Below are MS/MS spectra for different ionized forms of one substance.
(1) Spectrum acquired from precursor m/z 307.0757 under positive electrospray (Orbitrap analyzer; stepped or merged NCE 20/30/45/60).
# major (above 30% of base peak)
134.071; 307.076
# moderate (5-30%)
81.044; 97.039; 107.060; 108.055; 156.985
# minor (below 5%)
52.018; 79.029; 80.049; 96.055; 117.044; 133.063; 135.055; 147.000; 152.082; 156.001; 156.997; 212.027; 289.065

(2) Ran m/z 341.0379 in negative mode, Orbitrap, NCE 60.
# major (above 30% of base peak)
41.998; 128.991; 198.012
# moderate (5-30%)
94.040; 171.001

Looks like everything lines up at 306.0684 from 307.0757 as [M+H]+, 306.0685 from 341.0379 as [M+Cl]- neutral.
Question: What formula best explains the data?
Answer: C14H12ClFN4O
Question: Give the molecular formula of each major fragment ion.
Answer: from the [M+H]+ precursor, 156.985 C7H3ClFO+, 134.071 C7H8N3+, 108.055 C5H6N3+, 107.060 C6H7N2+, 97.039 C4H5N2O+
Question: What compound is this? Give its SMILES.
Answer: O=C(NC1CN(c2cnccn2)C1)c1cc(F)cc(Cl)c1
